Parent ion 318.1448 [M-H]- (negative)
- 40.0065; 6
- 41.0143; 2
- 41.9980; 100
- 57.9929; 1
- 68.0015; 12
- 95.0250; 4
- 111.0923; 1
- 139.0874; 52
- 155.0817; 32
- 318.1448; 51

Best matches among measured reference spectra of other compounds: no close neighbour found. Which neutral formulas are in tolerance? C17H22FN3S (+0.7 ppm), C14H23F2N3OS (-2.9 ppm), C16H21N3O4 (-3.5 ppm); 15 CHNOPSFCl formulas within 5 ppm. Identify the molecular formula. C16H21N3O4. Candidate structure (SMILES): CCC(CC)C(=O)Nc1nonc1-c1ccc(OC)c(OC)c1. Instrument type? Orbitrap ID-X, MSn scans merged into one pseudo-MS2. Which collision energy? merged NCE 20/30/40/60.
